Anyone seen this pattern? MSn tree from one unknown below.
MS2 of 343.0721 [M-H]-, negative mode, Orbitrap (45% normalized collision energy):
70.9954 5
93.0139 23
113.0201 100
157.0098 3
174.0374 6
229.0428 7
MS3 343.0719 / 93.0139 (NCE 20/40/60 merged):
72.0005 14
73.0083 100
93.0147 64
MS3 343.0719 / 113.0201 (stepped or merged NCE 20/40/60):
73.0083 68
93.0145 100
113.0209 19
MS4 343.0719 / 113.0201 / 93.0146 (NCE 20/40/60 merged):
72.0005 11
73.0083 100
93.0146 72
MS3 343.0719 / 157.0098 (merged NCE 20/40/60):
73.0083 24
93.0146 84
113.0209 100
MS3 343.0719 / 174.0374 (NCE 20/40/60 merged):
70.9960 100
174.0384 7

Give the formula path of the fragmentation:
C18H13F2N2OS-, minus C12H11FN2OS gives C6H2F-
C18H13F2N2OS-, minus C12H10N2OS gives C6H3F2-, minus FH gives C6H2F-
C18H13F2N2OS-, minus C8H5F2NO gives C10H8NS-
Q: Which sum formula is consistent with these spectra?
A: C18H14F2N2OS
Q: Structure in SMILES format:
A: Cc1csc(-c2ccc(CNC(=O)c3cc(F)cc(F)c3)cc2)n1
Q: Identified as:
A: 3,5-DIFLUORO-N-{[4-(4-METHYL-1,3-THIAZOL-2-YL)PHENYL]METHYL}BENZAMIDE
